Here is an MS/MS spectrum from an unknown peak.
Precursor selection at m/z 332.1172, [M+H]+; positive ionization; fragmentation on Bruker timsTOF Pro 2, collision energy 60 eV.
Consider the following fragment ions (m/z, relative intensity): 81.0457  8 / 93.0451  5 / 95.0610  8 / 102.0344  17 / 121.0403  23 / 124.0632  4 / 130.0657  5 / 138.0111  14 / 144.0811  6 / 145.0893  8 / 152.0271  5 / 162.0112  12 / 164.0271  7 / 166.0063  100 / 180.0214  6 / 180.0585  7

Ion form [M+H]+; neutral M computed as 332.1172 - 1.0073 = 331.1099.
Note: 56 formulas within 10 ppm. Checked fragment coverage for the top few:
C15H17N5O2S -1.1 ppm, 100%
C10H18ClN9S +1.5 ppm, 100%
C12H15F2N5O4 +2.2 ppm, 100%
C17H18ClN3O2 +3.5 ppm, 100%
C16H18N3O3P +4.1 ppm, 100%
While C17H18ClN3O2 and C15H17N5O2S explain an equal share of the peaks, the assignment goes to C17H18ClN3O2 (+3.5 ppm, RDBE 10).
Fragment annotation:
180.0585 C10H11ClN+, loss of C7H8N2O2
166.0063 C8H5ClNO+, loss of C9H14N2O
162.0112 C9H5ClN+, loss of C8H14N2O2
145.0893 C10H11N+, loss of C7H8ClN2O2
138.0111 C7H5ClN+, loss of C10H14N2O2
121.0403 C6H5N2O+, loss of C11H14ClNO
102.0344 C7H4N+, loss of C10H15ClN2O2
95.0610 C5H7N2+, loss of C12H12ClNO2
81.0457 C4H5N2+, loss of C13H14ClNO2
Structural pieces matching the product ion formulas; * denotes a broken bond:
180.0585 *N1CCCCc2cc(Cl)ccc21
145.0893 *c1ccc2c(c1)CCCCN2*
121.0403 *c1cnc2n1CCOC2
Final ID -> O=C(c1cnc2n1CCOC2)N1CCCCc2cc(Cl)ccc21 | C17H18ClN3O2
